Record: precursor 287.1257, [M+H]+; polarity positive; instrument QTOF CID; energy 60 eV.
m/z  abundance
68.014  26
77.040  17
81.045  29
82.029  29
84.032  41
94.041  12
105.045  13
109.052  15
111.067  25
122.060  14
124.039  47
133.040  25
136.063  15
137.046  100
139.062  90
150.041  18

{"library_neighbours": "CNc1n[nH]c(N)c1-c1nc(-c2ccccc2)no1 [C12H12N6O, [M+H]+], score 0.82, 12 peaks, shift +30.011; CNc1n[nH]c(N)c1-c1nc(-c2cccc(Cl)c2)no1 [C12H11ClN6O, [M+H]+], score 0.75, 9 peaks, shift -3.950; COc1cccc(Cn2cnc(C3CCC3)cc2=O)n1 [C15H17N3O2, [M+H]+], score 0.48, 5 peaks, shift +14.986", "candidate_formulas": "C10H23O7P (+1.0 ppm), C13H14N6O2 (+2.1 ppm), C10H20F2N2O3S (+7.5 ppm); 34 CHNOPSFCl formulas within 10 ppm", "formula": "C13H14N6O2", "fragments": "150.041 C5H4N5O+; 133.040 C7H5N2O+; 111.067 C4H7N4+; 81.045 C4H5N2+; 77.040 C6H5+", "diagnostic_ions": "77.040 = phenyl", "smiles": "CNc1n[nH]c(N)c1-c1nc(-c2ccc(OC)cc2)no1"}
